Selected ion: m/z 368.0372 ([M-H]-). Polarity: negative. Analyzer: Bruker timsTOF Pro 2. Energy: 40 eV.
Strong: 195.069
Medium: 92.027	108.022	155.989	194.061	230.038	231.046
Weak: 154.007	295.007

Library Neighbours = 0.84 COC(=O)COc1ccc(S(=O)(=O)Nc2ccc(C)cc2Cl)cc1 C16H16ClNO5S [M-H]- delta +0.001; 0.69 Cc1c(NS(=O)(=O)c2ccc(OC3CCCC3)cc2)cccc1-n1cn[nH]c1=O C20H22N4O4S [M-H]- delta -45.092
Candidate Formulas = C13H10F2N5O4P (+1.7 ppm), C16H16ClNO5S (+1.9 ppm), C9H19Cl2FN3O5P (+5.8 ppm), C20H8ClN5O (+7.4 ppm), C12H12FN7O2S2 (-9.0 ppm); 150 CHNOPSFCl formulas within 10 ppm
Formula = C16H16ClNO5S
Precursor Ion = C16H15ClNO5S-
Name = methyl 2-{4-[(4-chloro-2-methylphenyl)sulfamoyl]phenoxy}acetate
Smiles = COC(=O)COc1ccc(S(=O)(=O)Nc2ccc(Cl)cc2C)cc1
